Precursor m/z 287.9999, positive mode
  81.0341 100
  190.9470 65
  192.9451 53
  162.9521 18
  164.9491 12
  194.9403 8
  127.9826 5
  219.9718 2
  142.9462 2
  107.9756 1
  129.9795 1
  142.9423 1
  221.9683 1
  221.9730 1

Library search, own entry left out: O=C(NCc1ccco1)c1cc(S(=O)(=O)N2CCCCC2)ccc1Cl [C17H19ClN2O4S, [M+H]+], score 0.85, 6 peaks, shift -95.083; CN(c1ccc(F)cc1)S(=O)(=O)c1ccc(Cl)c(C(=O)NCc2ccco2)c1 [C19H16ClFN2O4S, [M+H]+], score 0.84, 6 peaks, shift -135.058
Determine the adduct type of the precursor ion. [M+H]+
Neutral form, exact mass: 286.9916
From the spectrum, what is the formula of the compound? C12H8Cl2FNO2
Interpreted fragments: 190.9470 C7H2Cl2FO+; 162.9521 C6H2Cl2F+; 127.9826 C6H2ClF+
In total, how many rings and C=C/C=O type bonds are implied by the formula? 8
Best-matching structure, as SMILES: O=C(NCc1ccco1)c1cc(F)c(Cl)cc1Cl
MS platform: Bruker timsTOF Pro 2
Energy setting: 20/40/60 eV combined
Collision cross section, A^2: 156.1
